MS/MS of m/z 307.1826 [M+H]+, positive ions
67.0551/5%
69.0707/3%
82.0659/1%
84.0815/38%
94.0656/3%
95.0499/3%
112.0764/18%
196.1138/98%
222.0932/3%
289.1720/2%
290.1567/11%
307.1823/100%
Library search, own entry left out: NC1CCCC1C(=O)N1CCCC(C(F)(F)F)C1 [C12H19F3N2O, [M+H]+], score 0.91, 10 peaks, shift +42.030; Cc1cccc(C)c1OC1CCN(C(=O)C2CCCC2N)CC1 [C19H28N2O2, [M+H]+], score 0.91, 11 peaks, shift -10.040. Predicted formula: C17H23FN2O2. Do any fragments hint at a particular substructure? 84.0815 = tetrahydropyridinium (piperidine type). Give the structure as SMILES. NC1CCCC1C(=O)N1CCC(Oc2ccc(F)cc2)CC1. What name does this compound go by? 2-[4-(4-fluorophenoxy)piperidine-1-carbonyl]cyclopentan-1-amine. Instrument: Bruker timsTOF Pro 2. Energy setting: stepped 20/40/60 eV. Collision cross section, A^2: 179.5.
